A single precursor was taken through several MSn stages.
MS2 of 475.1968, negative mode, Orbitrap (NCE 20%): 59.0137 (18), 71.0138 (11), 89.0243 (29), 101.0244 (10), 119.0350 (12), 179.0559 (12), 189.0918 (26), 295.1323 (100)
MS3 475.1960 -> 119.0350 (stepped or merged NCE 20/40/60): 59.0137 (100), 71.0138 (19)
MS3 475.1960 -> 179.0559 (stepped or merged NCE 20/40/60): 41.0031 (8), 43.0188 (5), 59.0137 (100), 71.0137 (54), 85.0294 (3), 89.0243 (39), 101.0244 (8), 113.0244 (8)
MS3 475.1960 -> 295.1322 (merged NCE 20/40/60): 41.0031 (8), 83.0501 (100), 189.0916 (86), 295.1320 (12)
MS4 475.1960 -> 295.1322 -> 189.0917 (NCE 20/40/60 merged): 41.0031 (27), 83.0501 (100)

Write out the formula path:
C25H31O9- -(C21H24O5)-> C4H7O4-
C25H31O9- -(C19H20O3)-> C6H11O6-
C25H31O9- -(C6H12O6)-> C19H19O3- -(C7H6O)-> C12H13O2-
1. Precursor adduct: [M-H]-
2. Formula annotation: C25H32O9
3. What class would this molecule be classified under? Phenylpropanoids and polyketides > Diarylheptanoids > Linear diarylheptanoids
4. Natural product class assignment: Shikimates and Phenylpropanoids > Diarylheptanoids
5. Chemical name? 1,7-bis(4-hydroxyphenyl)-5-[(2R,3R,4S,5S,6R)-3,4,5-trihydroxy-6-(hydroxymethyl)oxan-2-yl]oxyheptan-3-one
6. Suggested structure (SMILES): O=C(CCc1ccc(O)cc1)CC(CCc1ccc(O)cc1)OC1OC(CO)C(O)C(O)C1O
